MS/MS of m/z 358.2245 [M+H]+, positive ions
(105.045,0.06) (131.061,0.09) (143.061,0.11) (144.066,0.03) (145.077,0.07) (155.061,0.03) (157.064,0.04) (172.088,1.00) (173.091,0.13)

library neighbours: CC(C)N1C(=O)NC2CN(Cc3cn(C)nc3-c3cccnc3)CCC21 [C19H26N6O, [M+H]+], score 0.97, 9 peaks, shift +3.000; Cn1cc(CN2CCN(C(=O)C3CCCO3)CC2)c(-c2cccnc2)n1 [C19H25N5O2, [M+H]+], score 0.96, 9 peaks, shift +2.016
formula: C19H27N5O2
fragments: 172.088 C10H10N3+, 145.077 C9H9N2+, 143.061 C9H7N2+, 131.061 C8H7N2+, 105.045 C6H5N2+
smiles: CN(C)C(=O)CC1(O)CCCN(Cc2cn(C)nc2-c2cccnc2)C1
name: 2-(3-hydroxy-1-{[1-methyl-3-(pyridin-3-yl)-1H-pyrazol-4-yl]methyl}piperidin-3-yl)-N,N-dimethylacetamide
instrument: Bruker timsTOF Pro 2
collision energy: 40 eV
ccs: 183.1
